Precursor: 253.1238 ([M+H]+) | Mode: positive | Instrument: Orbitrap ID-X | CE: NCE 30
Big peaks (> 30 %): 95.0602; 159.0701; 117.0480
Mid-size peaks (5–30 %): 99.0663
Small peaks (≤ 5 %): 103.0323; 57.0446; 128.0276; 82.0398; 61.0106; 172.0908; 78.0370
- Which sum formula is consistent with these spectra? C10H16N6S
- Please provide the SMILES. CN=C(NC#N)NCCSCc1nc[nH]c1C
- Name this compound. cimetidine
